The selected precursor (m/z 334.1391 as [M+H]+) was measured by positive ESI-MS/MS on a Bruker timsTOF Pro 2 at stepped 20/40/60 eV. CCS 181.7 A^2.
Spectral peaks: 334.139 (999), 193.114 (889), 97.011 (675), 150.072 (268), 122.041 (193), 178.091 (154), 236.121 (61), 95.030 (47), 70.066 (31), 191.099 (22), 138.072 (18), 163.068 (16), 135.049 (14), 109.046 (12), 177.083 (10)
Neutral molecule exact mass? 333.1311
The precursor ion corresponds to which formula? C17H21FN3OS+
Formula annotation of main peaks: 193.114 C11H14FN2+; 178.091 C10H11FN2+; 150.072 C9H9FN+; 122.041 C7H5FN+; 95.030 C6H4F+; 70.066 C4H8N+
What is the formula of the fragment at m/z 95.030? C6H4F+
Which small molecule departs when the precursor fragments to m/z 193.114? C6H7NOS
Which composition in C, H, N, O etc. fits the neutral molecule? C17H20FN3OS
How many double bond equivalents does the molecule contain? 9
Moieties: amide, tertiary amine, aniline nitrogen, benzene ring, piperazine, thiophene, aryl fluoride
Structure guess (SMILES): O=C(CN1CCN(c2ccc(F)cc2)CC1)NCc1cccs1
